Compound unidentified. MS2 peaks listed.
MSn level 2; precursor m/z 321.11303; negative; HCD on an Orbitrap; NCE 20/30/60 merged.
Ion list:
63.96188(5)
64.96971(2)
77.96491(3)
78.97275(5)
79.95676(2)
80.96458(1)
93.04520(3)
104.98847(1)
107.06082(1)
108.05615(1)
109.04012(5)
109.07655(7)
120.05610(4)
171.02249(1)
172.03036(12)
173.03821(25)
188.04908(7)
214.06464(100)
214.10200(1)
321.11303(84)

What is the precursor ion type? [M-H]-. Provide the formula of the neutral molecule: C13H18N6O2S. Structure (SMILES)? Cc1nn(C)c(C)c1S(=O)(=O)NC1CN(c2cnccn2)C1.
